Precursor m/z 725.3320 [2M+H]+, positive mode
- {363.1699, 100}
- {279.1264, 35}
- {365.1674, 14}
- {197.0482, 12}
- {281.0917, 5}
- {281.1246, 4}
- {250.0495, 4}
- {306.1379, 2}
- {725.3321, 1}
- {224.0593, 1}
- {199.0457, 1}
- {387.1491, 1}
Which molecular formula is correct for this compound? C17H23ClN6O. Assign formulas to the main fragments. 363.1699 C17H24ClN6O+; 279.1264 C15H20ClN2O+; 197.0482 C9H10ClN2O+. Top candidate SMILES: CN(C(=O)c1ccc(NCc2nnnn2C)cc1Cl)C1CCCCC1. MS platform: Bruker timsTOF Pro 2. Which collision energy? stepped 20/40/60 eV. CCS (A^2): 262.7.
